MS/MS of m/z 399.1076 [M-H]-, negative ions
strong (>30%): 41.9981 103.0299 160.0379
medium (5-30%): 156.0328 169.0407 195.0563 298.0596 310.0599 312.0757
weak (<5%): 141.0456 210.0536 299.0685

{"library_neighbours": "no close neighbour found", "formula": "C20H15F3N4O2", "fragments": "312.0757 C17H9F3N3-; 310.0599 C17H7F3N3-; 210.0536 C11H7F3N-; 195.0563 C12H7N2O-; 160.0379 C7H5F3N-; 103.0299 C6H3N2-; 41.9981 CNO-", "diagnostic_ions": "41.9981 = cyanate", "rdbe": "14", "class": "Trifluoromethylbenzenes", "groups": "ketone, nitrile, urea, benzene ring, pyridine, trifluoromethyl", "smiles": "CC(=O)C1=C(C)N(c2cccc(C(F)(F)F)c2)C(=O)NC1c1ccc(C#N)nc1", "instrument": "Orbitrap ID-X", "collision_energy": "60% (normalized)"}
